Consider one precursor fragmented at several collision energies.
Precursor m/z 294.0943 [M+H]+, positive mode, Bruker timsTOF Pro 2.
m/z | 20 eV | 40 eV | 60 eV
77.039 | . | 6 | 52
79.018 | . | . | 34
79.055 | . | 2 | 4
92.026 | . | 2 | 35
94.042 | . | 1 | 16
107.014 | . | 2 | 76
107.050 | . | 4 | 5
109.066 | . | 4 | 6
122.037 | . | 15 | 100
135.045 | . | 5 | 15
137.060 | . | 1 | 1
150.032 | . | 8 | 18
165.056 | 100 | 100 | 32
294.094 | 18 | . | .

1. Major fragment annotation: 165.056 C9H9O3+, 77.039 C6H5+
2. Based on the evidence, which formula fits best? C15H13F2NO3
3. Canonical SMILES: COc1ccc(OC)c(C(=O)Nc2cc(F)ccc2F)c1
